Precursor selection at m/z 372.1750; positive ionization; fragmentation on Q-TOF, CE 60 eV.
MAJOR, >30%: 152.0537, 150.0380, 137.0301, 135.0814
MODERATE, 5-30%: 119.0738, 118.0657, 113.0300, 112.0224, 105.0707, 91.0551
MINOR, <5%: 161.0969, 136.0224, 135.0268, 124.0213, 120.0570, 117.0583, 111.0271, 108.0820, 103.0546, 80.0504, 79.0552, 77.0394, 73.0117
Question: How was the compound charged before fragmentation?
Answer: [M+H]+
Question: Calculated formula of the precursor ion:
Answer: C20H26N3O2S+
Question: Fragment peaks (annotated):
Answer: 152.0537 C8H10NS+, 150.0380 C8H8NS+, 137.0301 C7H7NS+, 135.0814 C9H11O+, 119.0738 C8H9N+, 113.0300 C5H7NS+, 112.0224 C5H6NS+, 105.0707 C8H9+
Question: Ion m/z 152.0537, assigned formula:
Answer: C8H10NS+
Question: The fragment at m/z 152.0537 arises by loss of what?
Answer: C12H16N2O2
Question: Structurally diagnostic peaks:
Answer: 91.0551 = benzyl/tropylium
Question: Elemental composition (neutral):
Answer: C20H25N3O2S
Question: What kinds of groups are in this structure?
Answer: methoxy, urea, benzene ring, thiazole
Question: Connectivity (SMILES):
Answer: COc1ccc2c(c1)CCCN(C(=O)NC(c1nc(C)cs1)C1CC1)C2
